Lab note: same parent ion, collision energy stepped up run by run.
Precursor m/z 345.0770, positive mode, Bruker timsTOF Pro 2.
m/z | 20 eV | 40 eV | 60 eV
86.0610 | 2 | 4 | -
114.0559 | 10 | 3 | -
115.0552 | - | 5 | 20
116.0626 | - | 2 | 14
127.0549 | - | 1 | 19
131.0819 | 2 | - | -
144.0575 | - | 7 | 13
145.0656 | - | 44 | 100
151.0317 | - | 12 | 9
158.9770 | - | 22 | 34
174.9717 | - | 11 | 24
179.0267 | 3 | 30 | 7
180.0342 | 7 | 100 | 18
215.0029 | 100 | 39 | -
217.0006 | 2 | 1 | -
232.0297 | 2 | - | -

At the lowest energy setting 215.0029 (C10H9Cl2O+) is the base peak; at the highest, 145.0656 (C10H9O+) is.
Adduct: [M+H]+
Fragments: 215.0029 C10H9Cl2O+; 179.0267 C10H8ClO+; 174.9717 C7H5Cl2O+; 158.9770 C7H5Cl2+; 151.0317 C9H8Cl+; 145.0656 C10H9O+; 114.0559 C5H8NO2+
Formula: C15H18Cl2N2O3
Smiles: CC(=O)NC(C)C(=O)NC1CCCOc2c1ccc(Cl)c2Cl
Name: N-(8,9-dichloro-2,3,4,5-tetrahydro-1-benzoxepin-5-yl)-2-acetamidopropanamide
